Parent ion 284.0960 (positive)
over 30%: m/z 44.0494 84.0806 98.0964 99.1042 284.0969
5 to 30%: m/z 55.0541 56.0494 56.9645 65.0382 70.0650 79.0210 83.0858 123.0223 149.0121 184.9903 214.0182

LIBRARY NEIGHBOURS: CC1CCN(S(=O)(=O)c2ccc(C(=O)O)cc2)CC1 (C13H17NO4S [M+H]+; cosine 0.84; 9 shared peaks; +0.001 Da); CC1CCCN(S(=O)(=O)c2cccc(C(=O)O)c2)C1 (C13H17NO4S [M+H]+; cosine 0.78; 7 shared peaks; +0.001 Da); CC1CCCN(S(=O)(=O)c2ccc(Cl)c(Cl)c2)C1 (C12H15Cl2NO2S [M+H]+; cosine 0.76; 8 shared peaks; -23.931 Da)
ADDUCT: [M+H]+
CANDIDATE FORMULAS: C10H18FNO5S (-0.9 ppm), C13H17NO4S (+3.2 ppm), C9H16F2N3O3P (-3.6 ppm), C16H14ClN3 (+3.9 ppm); 12 CHNOPSFCl formulas within 5 ppm
FORMULA: C13H17NO4S
FRAGMENTS: 214.0182 C8H8NO4S+, 99.1042 C6H13N+, 98.0964 C6H12N+, 83.0858 C6H11+, 70.0650 C4H8N+, 56.0494 C3H6N+, 55.0541 C4H7+, 44.0494 C2H6N+
GROUPS: carboxylic acid, sulfonamide, benzene ring, piperidine
SMILES: CC1CCCN(S(=O)(=O)c2ccc(C(=O)O)cc2)C1
INSTRUMENT: Orbitrap ID-X, MSn scans merged into one pseudo-MS2
COLLISION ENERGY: merged NCE 20/30/40/60
